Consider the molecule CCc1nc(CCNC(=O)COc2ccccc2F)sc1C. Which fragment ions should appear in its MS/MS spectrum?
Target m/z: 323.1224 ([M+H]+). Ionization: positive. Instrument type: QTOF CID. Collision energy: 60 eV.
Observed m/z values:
<peaks>
67.0544 <4>
70.9949 <3>
77.0383 <3>
85.0107 <9>
95.0291 <5>
97.0106 <7>
99.0261 <4>
101.0420 <7>
126.0372 <4>
138.0378 <25>
139.0453 <82>
141.0613 <3>
152.0533 <15>
154.0690 <100>
</peaks>
CCS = 176.1
